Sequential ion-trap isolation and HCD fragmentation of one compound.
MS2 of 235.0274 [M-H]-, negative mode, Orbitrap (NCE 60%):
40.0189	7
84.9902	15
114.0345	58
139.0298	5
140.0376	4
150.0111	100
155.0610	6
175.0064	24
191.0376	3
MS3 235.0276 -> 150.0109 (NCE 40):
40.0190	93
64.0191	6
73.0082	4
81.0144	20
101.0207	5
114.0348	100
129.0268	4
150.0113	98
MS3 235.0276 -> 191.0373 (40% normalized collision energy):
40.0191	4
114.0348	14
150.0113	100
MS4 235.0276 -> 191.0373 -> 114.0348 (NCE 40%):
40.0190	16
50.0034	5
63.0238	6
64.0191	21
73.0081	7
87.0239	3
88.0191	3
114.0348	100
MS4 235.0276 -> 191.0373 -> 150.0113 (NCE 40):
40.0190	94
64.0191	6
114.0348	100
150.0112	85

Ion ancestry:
C11H8ClN2O2- -(CO2)-> C10H8ClN2- -(C2H3N)-> C8H5ClN-
Molecular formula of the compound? C11H9ClN2O2. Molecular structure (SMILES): Cc1nn(-c2ccc(Cl)cc2)cc1C(=O)O.
